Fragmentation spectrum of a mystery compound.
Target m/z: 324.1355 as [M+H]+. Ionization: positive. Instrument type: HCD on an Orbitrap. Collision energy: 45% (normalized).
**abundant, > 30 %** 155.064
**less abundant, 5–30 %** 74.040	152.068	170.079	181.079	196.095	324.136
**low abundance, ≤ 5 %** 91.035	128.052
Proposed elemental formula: C13H20F3N3OS. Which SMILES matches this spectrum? CCc1cnc(N2CCN(CC(C)(O)C(F)(F)F)CC2)s1.
